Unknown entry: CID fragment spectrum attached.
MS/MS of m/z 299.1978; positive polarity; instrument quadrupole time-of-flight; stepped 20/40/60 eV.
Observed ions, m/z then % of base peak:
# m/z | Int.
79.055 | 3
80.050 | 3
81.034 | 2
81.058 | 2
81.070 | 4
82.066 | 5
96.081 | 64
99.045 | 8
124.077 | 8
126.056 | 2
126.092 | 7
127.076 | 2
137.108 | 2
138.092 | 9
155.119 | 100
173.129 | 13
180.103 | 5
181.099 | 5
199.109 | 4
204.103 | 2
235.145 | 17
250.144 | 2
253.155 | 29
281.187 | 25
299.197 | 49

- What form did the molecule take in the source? [M+H]+
- What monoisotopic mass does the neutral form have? 298.1893
- PRECURSOR_FORMULA: C15H27N2O4+
- Fragmentation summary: 281.187 C15H25N2O3+; 253.155 C13H21N2O3+; 235.145 C13H19N2O2+; 155.119 C8H15N2O+; 96.081 C6H10N+
- m/z 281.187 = C15H25N2O3+
- Neutral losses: H2O (water) to 281.187, C2H6O (ethanol) to 253.155
- Formula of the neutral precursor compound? C15H26N2O4
- Unsaturation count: 4
- Key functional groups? amide; alcohol; piperidine
- Annotated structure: C1CN(C(=O)C2CC(OCC)C2)CC(O)(CC(=O)NC)C1
